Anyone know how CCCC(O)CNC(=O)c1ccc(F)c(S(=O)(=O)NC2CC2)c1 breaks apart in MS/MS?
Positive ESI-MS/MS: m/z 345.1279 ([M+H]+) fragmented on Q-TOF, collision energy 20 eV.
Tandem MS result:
242.0291 100 C10H9FNO3S+
327.1183 60 C15H20FN2O3S+
259.0555 14 C10H12FN2O3S+
345.1285 9 C15H22FN2O4S+
201.9976 4 C7H5FNO3S+
